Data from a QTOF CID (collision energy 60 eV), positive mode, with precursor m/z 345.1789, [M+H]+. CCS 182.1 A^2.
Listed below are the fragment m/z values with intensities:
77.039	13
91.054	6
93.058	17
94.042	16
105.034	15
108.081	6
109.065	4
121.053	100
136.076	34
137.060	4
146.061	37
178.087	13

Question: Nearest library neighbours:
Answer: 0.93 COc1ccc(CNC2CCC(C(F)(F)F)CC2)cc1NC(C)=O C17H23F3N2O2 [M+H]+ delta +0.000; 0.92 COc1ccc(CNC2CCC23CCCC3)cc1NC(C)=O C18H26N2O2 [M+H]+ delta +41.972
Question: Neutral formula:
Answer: C17H23F3N2O2
Question: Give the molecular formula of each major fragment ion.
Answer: 178.087 C10H12NO2+, 146.061 C9H8NO+, 121.053 C7H7NO+, 93.058 C6H7N+, 77.039 C6H5+
Question: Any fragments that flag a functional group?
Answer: 91.054 = benzyl/tropylium, 77.039 = phenyl
Question: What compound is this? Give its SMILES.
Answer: COc1ccc(CNC2CCCC(C(F)(F)F)C2)cc1NC(C)=O
